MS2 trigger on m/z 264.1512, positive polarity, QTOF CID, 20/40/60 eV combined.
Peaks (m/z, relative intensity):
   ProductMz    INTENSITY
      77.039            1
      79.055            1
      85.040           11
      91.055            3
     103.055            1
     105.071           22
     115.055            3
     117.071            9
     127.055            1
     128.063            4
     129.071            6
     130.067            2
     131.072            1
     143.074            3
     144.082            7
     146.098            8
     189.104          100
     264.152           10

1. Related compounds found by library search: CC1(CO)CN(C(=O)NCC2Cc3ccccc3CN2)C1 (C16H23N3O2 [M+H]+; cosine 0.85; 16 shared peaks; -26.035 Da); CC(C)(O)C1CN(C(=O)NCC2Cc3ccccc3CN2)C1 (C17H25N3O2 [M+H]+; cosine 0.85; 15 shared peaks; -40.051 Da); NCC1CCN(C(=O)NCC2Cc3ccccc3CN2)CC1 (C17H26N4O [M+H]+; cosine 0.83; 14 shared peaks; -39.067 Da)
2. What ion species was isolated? [M+H]+
3. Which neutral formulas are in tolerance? C14H18FN3O (+2.0 ppm), C17H17N3 (+6.4 ppm), C14H21N3S (-6.4 ppm), C9H18F5N3 (+7.0 ppm); 10 CHNOPSFCl formulas within 10 ppm
4. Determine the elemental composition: C14H18FN3O
5. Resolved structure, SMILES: O=C(NCC1Cc2ccccc2CN1)N1CC(F)C1
